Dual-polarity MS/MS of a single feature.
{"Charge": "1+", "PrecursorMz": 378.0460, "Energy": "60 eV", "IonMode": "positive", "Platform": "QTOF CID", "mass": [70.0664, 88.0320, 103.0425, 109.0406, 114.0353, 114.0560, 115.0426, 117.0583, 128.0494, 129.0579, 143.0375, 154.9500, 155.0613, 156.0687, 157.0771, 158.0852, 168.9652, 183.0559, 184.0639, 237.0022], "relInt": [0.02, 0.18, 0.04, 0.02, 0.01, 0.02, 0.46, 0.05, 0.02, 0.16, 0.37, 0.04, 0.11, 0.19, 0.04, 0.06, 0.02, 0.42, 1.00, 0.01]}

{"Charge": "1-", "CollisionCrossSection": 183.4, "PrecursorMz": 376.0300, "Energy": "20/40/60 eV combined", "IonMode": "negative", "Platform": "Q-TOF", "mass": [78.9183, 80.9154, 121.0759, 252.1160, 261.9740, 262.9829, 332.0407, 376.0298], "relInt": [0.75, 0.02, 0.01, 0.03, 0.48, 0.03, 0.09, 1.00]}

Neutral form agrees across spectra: 377.0387 from 378.0460 as [M+H]+, 377.0373 from 376.0300 as [M-H]-.
{"formula": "C16H16BrN3O3", "fragments": "from the [M+H]+ precursor, 184.0639 C11H8N2O+, 183.0559 C11H7N2O+, 158.0852 C10H10N2+, 156.0687 C10H8N2+, 155.0613 C10H7N2+", "smiles": "Cc1cc(C(=O)N2CCCC2C(=O)O)nn1-c1ccc(Br)cc1"}
